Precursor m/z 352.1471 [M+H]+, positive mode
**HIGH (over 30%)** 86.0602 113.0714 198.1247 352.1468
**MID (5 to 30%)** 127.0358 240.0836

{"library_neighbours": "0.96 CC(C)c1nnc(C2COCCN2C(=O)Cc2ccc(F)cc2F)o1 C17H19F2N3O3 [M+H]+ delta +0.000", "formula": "C17H19F2N3O3", "fragments": "240.0836 C12H12F2NO2+; 127.0358 C7H5F2+; 113.0714 C5H9N2O+; 86.0602 C4H8NO+", "smiles": "CC(C)c1nnc(C2COCCN2C(=O)Cc2cccc(F)c2F)o1", "name": "2-(2,3-difluorophenyl)-1-{3-[5-(propan-2-yl)-1,3,4-oxadiazol-2-yl]morpholin-4-yl}ethan-1-one", "instrument": "Bruker timsTOF Pro 2", "collision_energy": "20 eV", "ccs": "174.9"}
